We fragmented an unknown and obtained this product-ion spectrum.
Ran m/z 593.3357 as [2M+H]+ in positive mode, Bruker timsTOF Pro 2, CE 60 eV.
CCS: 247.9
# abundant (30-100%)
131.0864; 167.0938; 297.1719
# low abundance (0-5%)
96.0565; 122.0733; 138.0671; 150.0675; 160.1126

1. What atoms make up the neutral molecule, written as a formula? C17H20N4O
2. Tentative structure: c12nncn1CC(C(=O)NC1(C)Cc3ccccc3C1)CC2
